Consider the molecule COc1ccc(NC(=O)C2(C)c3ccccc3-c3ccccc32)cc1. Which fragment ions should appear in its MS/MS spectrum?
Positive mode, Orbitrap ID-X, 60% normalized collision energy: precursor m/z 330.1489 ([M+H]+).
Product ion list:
{"m_z": [179.0854, 166.0776, 178.0777, 122.0597, 181.1011, 165.0698, 153.0696],
 "int": [100, 26, 19, 19, 14, 13, 3],
 "ann": ["C14H11+", "C13H10+", "C14H10+", "C7H8NO+", "C14H13+", "C13H9+", "C12H9+"]}
